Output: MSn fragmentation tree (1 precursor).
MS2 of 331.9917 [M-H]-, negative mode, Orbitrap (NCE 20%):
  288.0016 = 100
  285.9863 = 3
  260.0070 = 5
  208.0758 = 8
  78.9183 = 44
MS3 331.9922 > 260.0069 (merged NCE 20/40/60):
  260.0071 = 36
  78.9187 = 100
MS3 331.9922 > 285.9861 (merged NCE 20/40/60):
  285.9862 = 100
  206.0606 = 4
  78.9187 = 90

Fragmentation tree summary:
C15H11BrNO3- -(C2O3)-> C13H11BrN-
C15H11BrNO3- -(CH2O2)-> C14H9BrNO-
Formula: C15H12BrNO3
Class: Benzene and substituted derivatives / Benzophenones
Smiles: Nc1c(CC(=O)O)cccc1C(=O)c1ccc(Br)cc1
Name: Bromfenac
